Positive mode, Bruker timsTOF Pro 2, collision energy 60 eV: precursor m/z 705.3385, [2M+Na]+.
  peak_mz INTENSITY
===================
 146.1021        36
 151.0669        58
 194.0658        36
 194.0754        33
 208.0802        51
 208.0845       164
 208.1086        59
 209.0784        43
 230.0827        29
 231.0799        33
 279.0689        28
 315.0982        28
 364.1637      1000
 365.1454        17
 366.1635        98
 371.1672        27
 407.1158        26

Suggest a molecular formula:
C19H23N3O3
Annotate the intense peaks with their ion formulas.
364.1637 C19H23N3NaO3+
Q: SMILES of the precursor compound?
CC(C)CN1CC(C(=O)NCc2ncc(-c3ccccc3)o2)CC1=O
